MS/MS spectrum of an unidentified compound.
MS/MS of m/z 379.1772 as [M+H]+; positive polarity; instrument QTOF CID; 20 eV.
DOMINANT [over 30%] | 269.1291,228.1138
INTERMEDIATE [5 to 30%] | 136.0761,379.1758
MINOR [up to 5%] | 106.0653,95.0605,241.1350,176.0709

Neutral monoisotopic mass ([M+H]+): 379.1772 - 1.0073 = 378.1699 Da
With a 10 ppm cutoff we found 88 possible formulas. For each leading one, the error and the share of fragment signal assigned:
C14H22N10OS +0.1 ppm, 100%
C18H23FN4O4 -1.1 ppm, 100%
C21H22N4O3 +1.9 ppm, 100%
C19H27N2O4P -2.4 ppm, 100%
Tie-break: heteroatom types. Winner C21H22N4O3 (+1.9 ppm, RDBE 13); runner-up C14H22N10OS needs more element kinds.
Top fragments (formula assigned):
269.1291 C16H17N2O2+, loss of C5H6N2O
228.1138 C13H14N3O+, loss of C8H9NO2
136.0761 C8H10NO+, loss of C13H13N3O2
106.0653 C7H8N+, loss of C14H15N3O3
Matched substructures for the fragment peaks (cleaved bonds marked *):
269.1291 *CN(CC(=O)Nc1cccc(OC)c1)c1ccccc1
228.1138 *CN(Cc1nc(C2CC2)no1)c1ccccc1
On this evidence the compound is 2-{[(3-cyclopropyl-1,2,4-oxadiazol-5-yl)methyl](phenyl)amino}-N-(3-methoxyphenyl)acetamide (C21H22N4O3), SMILES COc1cccc(NC(=O)CN(Cc2nc(C3CC3)no2)c2ccccc2)c1.
